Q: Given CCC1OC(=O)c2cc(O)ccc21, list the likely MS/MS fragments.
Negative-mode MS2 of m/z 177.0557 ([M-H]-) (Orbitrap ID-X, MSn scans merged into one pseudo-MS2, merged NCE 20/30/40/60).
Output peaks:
mz,intensity
133.0657,100
132.0580,20
177.0556,15
131.0502,9
117.0346,7
130.0424,3
91.0553,2
